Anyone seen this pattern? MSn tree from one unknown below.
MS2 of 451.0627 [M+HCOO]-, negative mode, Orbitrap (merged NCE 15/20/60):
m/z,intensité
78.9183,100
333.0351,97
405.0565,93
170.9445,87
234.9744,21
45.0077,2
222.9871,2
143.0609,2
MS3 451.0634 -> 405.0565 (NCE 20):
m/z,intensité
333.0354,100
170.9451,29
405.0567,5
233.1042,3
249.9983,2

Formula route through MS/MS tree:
C18H20BrN4O5- -(CH2O2)-> C17H18BrN4O3-
Question: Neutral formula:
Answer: C17H19BrN4O3
Question: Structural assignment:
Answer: CC(Oc1ccc(Br)cc1)C(=O)Nc1cnn(CC(=O)NC2CC2)c1
